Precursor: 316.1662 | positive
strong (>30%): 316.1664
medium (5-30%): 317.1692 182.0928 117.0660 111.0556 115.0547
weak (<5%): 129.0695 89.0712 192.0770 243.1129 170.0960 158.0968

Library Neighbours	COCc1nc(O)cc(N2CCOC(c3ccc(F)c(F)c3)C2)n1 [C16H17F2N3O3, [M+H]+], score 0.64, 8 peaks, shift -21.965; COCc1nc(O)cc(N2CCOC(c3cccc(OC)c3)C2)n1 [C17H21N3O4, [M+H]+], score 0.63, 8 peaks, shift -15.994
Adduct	[M+H]+
Formula	C17H21N3O3
Fragments	192.0770 C9H10N3O2+, 182.0928 C8H12N3O2+, 129.0695 C10H9+, 115.0547 C9H7+, 111.0556 C5H7N2O+
Smiles	COCc1nc(O)cc(N2CCOC(c3ccccc3C)C2)n1
Instrument	Bruker timsTOF Pro 2
Collision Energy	stepped 20/40/60 eV
Ccs	179.8
